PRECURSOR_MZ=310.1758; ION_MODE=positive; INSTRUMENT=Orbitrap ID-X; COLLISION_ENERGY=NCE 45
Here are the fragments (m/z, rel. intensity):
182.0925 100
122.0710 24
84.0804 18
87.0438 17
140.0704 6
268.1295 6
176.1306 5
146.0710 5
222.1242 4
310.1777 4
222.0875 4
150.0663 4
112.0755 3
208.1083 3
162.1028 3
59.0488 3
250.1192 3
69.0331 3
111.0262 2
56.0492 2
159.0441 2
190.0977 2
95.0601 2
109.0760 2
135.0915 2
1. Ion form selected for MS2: [M+H]+
2. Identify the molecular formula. C15H23N3O4
3. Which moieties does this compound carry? ester, methoxy
4. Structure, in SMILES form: COC(=O)C1CCn2c(nnc2C2(OC(C)C)CCOC2)C1
5. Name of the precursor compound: methyl 3-[3-(propan-2-yloxy)oxolan-3-yl]-5H,6H,7H,8H-[1,2,4]triazolo[4,3-a]pyridine-7-carboxylate
